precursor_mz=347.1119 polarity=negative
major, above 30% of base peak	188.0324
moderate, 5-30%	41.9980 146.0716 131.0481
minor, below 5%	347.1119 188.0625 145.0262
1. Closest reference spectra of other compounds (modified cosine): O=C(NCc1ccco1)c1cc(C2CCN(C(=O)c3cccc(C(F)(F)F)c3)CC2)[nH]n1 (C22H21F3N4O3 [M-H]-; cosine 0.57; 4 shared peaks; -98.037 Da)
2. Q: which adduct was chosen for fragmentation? [M-H]-
3. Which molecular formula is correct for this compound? C17H15F3N4O
4. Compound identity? N-(2-{3-METHYL-3H-IMIDAZO[4,5-B]PYRIDIN-2-YL}ETHYL)-4-(TRIFLUOROMETHYL)BENZAMIDE
5. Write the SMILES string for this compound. Cn1c(CCNC(=O)c2ccc(C(F)(F)F)cc2)nc2cccnc21
6. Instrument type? Orbitrap ID-X
7. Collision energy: NCE 15/20/60 merged
